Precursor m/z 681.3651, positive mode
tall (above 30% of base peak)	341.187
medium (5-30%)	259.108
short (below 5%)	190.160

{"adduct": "[2M+H]+", "neutral_mass": "340.1787", "formula": "C20H24N2O3", "precursor_ion": "C40H49N4O6+", "groups": "amide, methoxy, benzene ring, pyridine", "name": "N-benzyl-N-cyclohexyl-4-methoxy-6-oxo-1,6-dihydropyridine-3-carboxamide", "smiles": "COc1cc(=O)[nH]cc1C(=O)N(Cc1ccccc1)C1CCCCC1", "instrument": "Bruker timsTOF Pro 2", "collision_energy": "40 eV", "ccs": "265.4"}
